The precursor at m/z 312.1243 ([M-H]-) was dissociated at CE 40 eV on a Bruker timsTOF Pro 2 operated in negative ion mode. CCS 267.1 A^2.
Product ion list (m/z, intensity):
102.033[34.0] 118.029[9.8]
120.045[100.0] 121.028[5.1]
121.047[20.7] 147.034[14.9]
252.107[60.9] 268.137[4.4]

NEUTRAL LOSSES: CO2 (carbon dioxide) to 268.137
FORMULA: C18H19NO4
RDBE: 10
SMILES: COc1ccc(C(NC(=O)c2cc(C)ccc2C)C(=O)O)cc1
